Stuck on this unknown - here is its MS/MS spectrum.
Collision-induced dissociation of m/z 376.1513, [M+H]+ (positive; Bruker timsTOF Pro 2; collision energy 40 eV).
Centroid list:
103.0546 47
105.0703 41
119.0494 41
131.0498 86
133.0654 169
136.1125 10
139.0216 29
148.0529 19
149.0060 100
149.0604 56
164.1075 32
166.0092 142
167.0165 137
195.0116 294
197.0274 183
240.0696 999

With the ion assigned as [M+H]+, the free molecule has mass 376.1513 - 1.0073 = 375.1440.
Elemental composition C16H23F2N3O3S (+3.2 ppm, RDBE 6), picked from 90 formulas within 10 ppm.
Annotated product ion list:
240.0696 C11H14NO3S+, loss of C5H10F2N2
197.0274 C9H9O3S+, loss of C7H15F2N3
195.0116 C9H7O3S+, loss of C7H17F2N3
167.0165 C8H7O2S+, loss of C8H17F2N3O
149.0060 C8H5OS+, loss of C8H19F2N3O2
Interpreted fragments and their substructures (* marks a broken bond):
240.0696 *C(=O)c1cc(C)c(C)c(S(=O)(=O)N(C)C)c1
197.0274 *C(=O)c1cc(C)c(C)c(S(*)(=O)=O)c1
195.0116 *C(=O)c1cc(C)c(C)c(S(*)(=O)=O)c1
167.0165 *c1cc(C)c(C)c(S(*)(=O)=O)c1
We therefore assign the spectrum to Cc1cc(C(=O)N2CCNCC2C(F)F)cc(S(=O)(=O)N(C)C)c1C, a compound of formula C16H23F2N3O3S.
